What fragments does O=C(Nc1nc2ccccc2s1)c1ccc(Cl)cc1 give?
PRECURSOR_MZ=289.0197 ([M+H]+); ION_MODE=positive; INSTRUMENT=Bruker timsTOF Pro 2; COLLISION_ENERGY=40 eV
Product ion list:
mz | norm. int. | assignment
75.0230 | 3 | C6H3+
111.0000 | 50 | C6H4Cl+
138.9951 | 100 | C7H4ClO+
CCS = 162.7
